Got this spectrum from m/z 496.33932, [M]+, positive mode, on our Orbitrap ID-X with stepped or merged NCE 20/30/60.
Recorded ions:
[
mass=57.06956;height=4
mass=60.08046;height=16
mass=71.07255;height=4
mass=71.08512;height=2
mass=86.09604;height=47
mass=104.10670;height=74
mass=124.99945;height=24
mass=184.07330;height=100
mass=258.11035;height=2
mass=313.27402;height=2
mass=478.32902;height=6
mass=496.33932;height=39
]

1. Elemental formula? C24H51NO7P+
2. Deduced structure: C(C[N+](C)(C)C)OP(=O)(O)OCC(O)COC(=O)CCCCCCCCCCCCCCC
3. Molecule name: 1-Palmitoyl-sn-glycero-3-phosphocholine
